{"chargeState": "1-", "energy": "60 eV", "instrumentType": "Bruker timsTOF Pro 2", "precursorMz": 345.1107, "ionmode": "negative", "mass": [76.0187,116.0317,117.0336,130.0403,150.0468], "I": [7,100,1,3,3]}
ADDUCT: [M-H]-
NEUTRAL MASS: 346.1188
CANDIDATE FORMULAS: C13H25F2O4PS (+0.2 ppm), C10H24ClFN6S2 (+1.0 ppm), C12H21F3N2O4S (+1.6 ppm), C13H17F3N6S (-2.2 ppm), C17H27ClOS2 (-3.5 ppm); 85 CHNOPSFCl formulas within 10 ppm
FORMULA: C13H17F3N6S
SMILES: CC(C)c1nsc(NCc2nnc3n2CCC(C(F)(F)F)C3)n1
